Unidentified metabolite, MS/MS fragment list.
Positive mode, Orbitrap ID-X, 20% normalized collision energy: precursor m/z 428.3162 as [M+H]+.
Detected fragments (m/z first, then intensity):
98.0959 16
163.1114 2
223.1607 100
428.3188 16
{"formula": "C27H41NO3", "name": "Peimisine", "smiles": "CC1=C2CC3C(CC(=O)C4CC(O)CCC43C)C2CCC12OC1CC(C)CNC1C2C", "main_family": "Liliaceae"}
